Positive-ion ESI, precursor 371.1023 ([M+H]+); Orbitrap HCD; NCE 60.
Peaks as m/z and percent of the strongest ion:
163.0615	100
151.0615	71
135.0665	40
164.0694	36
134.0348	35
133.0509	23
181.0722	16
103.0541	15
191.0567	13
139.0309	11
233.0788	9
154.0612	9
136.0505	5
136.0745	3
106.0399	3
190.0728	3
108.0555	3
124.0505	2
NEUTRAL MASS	370.0945
FORMULA	C17H15ClN6O2
GROUPS	benzene ring, imidazole, pyrimidine, aryl chloride
SMILES	Cn1cnc2ncn(Cc3nc(CCc4ccc(Cl)cc4)no3)c(=O)c21
